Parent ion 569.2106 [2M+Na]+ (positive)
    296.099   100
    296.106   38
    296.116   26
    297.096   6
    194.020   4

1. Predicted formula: C14H15N3O3
2. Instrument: Bruker timsTOF Pro 2
3. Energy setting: stepped 20/40/60 eV
4. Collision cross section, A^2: 223.7
